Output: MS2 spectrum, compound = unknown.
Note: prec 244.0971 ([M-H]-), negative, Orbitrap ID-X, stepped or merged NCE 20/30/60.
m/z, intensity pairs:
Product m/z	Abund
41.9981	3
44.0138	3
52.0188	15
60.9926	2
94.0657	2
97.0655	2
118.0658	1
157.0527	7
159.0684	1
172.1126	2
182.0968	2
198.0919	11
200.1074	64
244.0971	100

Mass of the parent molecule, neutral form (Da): 245.1052. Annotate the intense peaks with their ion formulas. 200.1074 C13H14NO-, 198.0919 C13H12NO-, 157.0527 C10H7NO-, 44.0138 CH2NO-. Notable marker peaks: 41.9981 = cyanate. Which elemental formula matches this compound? C14H15NO3. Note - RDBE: 8. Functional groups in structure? carboxylic acid; amide; benzene ring; piperidine; pyrrolidine. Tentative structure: O=C(O)C1C2CCC(C2)N1C(=O)c1ccccc1.
